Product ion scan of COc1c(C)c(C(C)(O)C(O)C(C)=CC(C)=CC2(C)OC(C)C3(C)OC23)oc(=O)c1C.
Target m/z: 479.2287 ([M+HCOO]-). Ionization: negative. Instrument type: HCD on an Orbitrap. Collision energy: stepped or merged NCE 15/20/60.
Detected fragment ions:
479.2289 [6]
197.0815 [94]
182.0581 [3]
181.0503 [3]
165.0555 [6]
139.0399 [14]
121.0657 [4]
44.9978 [100]
